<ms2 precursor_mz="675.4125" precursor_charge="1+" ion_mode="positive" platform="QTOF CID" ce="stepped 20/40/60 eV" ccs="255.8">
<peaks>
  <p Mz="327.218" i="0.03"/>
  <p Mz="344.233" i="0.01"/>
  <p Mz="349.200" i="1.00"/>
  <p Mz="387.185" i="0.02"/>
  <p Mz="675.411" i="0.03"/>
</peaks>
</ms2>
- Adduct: [2M+Na]+
- Which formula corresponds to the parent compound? C19H26N4O
- Parent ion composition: C38H52N8NaO2+
- Fragment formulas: 349.200 C19H26N4NaO+
